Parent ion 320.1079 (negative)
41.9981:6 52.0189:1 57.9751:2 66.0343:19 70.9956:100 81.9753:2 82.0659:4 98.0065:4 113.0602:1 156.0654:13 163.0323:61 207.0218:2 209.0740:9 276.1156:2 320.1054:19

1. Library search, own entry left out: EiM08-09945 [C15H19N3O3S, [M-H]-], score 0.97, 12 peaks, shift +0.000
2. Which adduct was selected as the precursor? [M-H]-
3. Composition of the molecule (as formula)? C15H19N3O3S
4. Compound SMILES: CCC(C)C(NC(=O)c1sc(-n2cccc2)nc1C)C(=O)O
5. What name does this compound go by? EiM08-09946
6. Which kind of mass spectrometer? Orbitrap ID-X, MSn scans merged into one pseudo-MS2
7. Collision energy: stepped or merged NCE 20/30/40/60
